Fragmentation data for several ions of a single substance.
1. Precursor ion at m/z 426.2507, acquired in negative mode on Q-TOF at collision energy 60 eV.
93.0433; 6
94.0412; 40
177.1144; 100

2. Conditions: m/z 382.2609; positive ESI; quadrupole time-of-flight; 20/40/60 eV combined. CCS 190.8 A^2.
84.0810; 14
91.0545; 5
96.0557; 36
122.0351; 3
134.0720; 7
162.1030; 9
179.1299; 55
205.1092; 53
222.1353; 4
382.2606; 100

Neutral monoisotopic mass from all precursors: 381.2525 from 426.2507 as [M+HCOO]-; 381.2536 from 382.2609 as [M+H]+.
What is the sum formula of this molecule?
C22H31N5O
Determine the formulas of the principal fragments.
from the [M+H]+ precursor, 205.1092 C10H13N4O+, 179.1299 C9H15N4+, 162.1030 C9H12N3+, 96.0557 C4H6N3+, 84.0810 C5H10N+
Propose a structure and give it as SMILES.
c1(CCC(CCC)NC(=O)N2CCC(Nc3cccnn3)CC2)ccccc1
